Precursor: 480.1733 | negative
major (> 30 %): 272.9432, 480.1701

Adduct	[M+Cl]-
Formula	C23H31N3O4S
Smiles	COc1ccc(CCC(=O)NCCCS(=O)(=O)N2CCN(c3ccccc3)CC2)cc1
Instrument	Orbitrap ID-X
Collision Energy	NCE 15
